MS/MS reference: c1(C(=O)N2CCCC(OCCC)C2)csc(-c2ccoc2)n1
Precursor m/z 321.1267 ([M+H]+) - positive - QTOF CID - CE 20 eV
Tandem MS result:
177.9960 = 38 "C8H4NO2S+"
207.0227 = 8 "C9H7N2O2S+"
261.0698 = 100 "C13H13N2O2S+"
321.1274 = 41 "C16H21N2O3S+"
CCS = 170.6
